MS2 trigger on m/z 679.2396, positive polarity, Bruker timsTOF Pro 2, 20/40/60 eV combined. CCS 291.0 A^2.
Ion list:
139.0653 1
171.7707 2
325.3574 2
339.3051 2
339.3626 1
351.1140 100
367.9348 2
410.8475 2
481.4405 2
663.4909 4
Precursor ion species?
[2M+Na]+
Neutral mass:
328.1245
MolecularFormula:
C18H20N2O2S
